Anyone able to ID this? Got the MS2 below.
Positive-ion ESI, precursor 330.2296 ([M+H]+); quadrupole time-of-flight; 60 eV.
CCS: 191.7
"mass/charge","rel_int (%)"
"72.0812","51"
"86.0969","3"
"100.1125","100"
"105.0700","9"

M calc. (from [M+H]+): 330.2296 - 1.0073 = 329.2223 Da
Only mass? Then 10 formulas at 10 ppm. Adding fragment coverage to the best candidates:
C15H28FN5O2 -1.2 ppm, 100%
C18H27N5O +2.3 ppm, 100%
C16H32N3O2P -2.7 ppm, 100%
C18H35NS2 +3.7 ppm, 94%
C15H31N5OS -7.9 ppm, 100%
Parsimony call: C18H27N5O (+2.3 ppm, RDBE 8) beats C15H28FN5O2, which covers the fragments equally but needs more heteroatom kinds.
Main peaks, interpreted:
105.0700 C8H9+, loss of C10H19N5O
100.1125 C6H14N+, loss of C12H14N4O
72.0812 C4H10N+, loss of C14H18N4O
Q: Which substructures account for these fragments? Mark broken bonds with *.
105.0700 *Cc1ccc(C)cc1
100.1125 *CCN(CC)CC
72.0812 *N(CC)CC
Result: 3-{1-[2-(diethylamino)ethyl]-1H-pyrazol-4-yl}-1-[(4-methylphenyl)methyl]urea | C18H27N5O | CCN(CC)CCn1cc(NC(=O)NCc2ccc(C)cc2)cn1
